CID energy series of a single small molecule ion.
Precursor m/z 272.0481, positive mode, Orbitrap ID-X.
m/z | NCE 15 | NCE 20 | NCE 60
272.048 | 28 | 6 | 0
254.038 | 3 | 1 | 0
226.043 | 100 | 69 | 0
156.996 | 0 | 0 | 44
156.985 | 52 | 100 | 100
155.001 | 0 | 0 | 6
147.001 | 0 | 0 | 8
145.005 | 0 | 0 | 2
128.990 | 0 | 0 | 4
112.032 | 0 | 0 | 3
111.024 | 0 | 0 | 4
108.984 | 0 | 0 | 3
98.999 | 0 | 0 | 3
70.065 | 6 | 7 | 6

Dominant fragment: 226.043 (C11H10ClFNO+) at low energy, 156.985 (C7H3ClFO+) at high energy.
Adduct	[M+H]+
Formula	C12H11ClFNO3
Smiles	O=C(O)C1CCCN1C(=O)c1cccc(F)c1Cl
